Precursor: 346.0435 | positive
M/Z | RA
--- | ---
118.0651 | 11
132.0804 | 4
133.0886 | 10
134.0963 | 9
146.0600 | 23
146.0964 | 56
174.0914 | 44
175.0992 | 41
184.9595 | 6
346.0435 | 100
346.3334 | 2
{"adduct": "[M+H]+", "neutral_mass": "345.0364", "formula": "C17H16BrNO2", "groups": "amide, benzene ring, aryl bromide", "smiles": "O=C(COc1ccc(Br)cc1)N1CCCc2ccccc21", "name": "1-[(4-bromophenoxy)acetyl]-1,2,3,4-tetrahydroquinoline", "instrument": "Orbitrap ID-X", "collision_energy": "NCE 20"}
